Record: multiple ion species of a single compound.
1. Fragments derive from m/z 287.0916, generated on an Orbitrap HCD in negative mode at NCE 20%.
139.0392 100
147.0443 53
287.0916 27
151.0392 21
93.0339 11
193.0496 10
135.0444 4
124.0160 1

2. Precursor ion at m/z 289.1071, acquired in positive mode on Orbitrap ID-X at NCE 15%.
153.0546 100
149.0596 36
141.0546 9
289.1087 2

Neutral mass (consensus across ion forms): 288.0989 from 287.0916 as [M-H]-, 288.0998 from 289.1071 as [M+H]+
Question: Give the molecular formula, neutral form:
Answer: C16H16O5
Question: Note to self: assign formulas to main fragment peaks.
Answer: from the [M+H]+ precursor, 153.0546 C8H9O3+, 149.0596 C9H9O2+, 141.0546 C7H9O3+
Question: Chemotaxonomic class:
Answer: Phenylpropanoids and polyketides / Linear 1,3-diarylpropanoids
Question: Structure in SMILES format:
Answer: COc1cc(O)cc(O)c1CCC(=O)c1ccc(O)cc1
Question: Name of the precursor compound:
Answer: Loureirin D
Question: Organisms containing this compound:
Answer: Dracaena cochinchinensis
